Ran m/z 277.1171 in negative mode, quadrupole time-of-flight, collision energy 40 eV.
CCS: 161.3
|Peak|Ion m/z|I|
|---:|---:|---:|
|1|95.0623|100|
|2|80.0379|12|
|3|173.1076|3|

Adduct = [M-H]-
Formula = C12H17F3N2O2
Smiles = n1(C(C)(CCCC(F)(F)F)C(=O)O)cc(CC)cn1
